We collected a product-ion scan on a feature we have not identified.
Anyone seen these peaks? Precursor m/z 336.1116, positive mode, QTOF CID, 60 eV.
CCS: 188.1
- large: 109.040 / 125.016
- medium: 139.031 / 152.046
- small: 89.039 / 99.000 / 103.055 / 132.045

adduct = [M+H]+
formula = C16H18ClN3O3
groups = carboxylic acid, amide, benzene ring, pyrazole, aryl chloride
smiles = c1cc(C(NC(=O)c2cc(C(=O)O)nn2C)C(C)C)ccc1Cl
